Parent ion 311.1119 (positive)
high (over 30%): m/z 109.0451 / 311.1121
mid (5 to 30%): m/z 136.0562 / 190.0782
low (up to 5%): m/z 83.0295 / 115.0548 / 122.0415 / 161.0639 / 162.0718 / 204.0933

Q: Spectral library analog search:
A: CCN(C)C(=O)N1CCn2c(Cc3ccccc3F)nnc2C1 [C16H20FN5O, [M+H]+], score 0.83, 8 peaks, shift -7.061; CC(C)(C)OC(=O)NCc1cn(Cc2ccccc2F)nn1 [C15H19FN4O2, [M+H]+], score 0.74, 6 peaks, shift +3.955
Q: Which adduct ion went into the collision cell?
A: [M+H]+
Q: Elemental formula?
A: C14H13F3N4O
Q: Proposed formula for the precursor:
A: C14H14F3N4O+
Q: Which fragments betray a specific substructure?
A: 109.0451 = fluorobenzyl
Q: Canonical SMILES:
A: O=C(C(F)F)N1CCn2c(Cc3ccccc3F)nnc2C1
Q: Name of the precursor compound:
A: 2,2-difluoro-1-{3-[(2-fluorophenyl)methyl]-5H,6H,7H,8H-[1,2,4]triazolo[4,3-a]pyrazin-7-yl}ethan-1-one
Q: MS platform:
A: Bruker timsTOF Pro 2
Q: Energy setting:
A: 20/40/60 eV combined
Q: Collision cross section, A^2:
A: 165.6
